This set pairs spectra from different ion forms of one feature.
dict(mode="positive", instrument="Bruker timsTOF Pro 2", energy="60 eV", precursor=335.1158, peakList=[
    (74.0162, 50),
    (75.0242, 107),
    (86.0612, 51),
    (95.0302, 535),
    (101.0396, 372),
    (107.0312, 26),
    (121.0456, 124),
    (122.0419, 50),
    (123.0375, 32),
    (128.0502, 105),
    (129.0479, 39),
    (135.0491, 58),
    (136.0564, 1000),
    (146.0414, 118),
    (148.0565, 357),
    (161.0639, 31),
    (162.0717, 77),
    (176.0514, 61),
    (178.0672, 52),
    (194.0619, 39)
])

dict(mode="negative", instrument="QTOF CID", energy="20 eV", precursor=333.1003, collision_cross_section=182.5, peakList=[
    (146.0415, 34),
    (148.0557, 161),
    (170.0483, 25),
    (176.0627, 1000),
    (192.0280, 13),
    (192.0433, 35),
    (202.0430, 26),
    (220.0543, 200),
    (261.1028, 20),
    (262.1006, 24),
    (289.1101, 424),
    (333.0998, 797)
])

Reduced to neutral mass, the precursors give 334.1085 from 335.1158 as [M+H]+, 334.1076 from 333.1003 as [M-H]-.
1. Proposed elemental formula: C15H15FN4O4
2. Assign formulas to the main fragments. from the [M-H]- precursor, 289.1101 C14H14FN4O2-, 176.0627 C9H7FN3-
3. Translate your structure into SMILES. Cc1c(C(=O)N2CCOCC2C(=O)O)nnn1-c1ccc(F)cc1
